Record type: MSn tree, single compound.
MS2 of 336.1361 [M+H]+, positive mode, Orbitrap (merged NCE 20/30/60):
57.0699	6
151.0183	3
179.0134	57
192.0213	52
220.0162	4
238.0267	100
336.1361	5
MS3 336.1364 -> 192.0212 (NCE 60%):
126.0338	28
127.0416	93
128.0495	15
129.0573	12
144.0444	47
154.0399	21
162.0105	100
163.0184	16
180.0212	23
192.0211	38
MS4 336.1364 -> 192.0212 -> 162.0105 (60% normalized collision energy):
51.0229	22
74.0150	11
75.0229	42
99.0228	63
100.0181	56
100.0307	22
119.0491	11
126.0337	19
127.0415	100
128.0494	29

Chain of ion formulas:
C18H23ClNO3+ -(C8H16O2)-> C10H7ClNO+ -(CH2O)-> C9H5ClN+
formula	C18H22ClNO3
class	Phenoxyacetic acid derivatives
smiles	Clc1ccc(OCC(=O)OC(C)CCCCC)c2ncccc12
name	Cloquintocet-mexyl
